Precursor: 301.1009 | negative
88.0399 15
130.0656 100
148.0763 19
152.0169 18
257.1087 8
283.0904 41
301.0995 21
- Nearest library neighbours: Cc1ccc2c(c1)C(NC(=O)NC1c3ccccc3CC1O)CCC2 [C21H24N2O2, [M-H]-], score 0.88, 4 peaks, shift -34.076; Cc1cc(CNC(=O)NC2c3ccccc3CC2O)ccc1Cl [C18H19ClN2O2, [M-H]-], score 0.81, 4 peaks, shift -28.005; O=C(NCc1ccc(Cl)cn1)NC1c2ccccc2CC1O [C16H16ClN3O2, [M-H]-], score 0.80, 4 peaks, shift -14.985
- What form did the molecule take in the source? [M-H]-
- Which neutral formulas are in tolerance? C14H20FO4P (-0.5 ppm), C16H18N2O2S (-2.4 ppm), C8H17ClF2N6O2 (+4.0 ppm), C12H21ClF2O4 (-4.9 ppm); 26 CHNOPSFCl formulas within 5 ppm
- So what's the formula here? C16H18N2O2S
- Fragment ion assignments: 283.0904 C16H15N2OS-; 152.0169 C7H6NOS-; 148.0763 C9H10NO-; 130.0656 C9H8N-; 88.0399 C3H6NO2-
- Detected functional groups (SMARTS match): alcohol; urea; benzene ring; thiophene
- Propose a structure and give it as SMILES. Cc1ccc(CNC(=O)NC2c3ccccc3CC2O)s1
- Instrument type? Orbitrap ID-X
- Which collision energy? 15% (normalized)
